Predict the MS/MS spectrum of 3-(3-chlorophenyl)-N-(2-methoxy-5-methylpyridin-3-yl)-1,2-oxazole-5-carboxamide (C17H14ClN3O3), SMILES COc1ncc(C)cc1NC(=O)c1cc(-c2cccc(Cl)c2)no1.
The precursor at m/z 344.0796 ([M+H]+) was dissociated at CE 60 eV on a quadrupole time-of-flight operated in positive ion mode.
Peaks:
| m/z | rel. int. | ion |
|---|---|---|
| 78.0350 | 4 | C5H4N+ |
| 79.0423 | 4 | C5H5N+ |
| 94.0535 | 6 | C5H6N2+ |
| 105.0456 | 12 | C6H5N2+ |
| 106.0533 | 7 | C6H6N2+ |
| 111.0003 | 12 | C6H4Cl+ |
| 122.0492 | 5 |  |
| 123.0004 | 15 |  |
| 150.0302 | 100 |  |
| 151.0474 | 5 |  |
| 165.0669 | 7 |  |
| 178.0063 | 4 | C9H5ClNO+ |
CCS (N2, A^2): 190.8
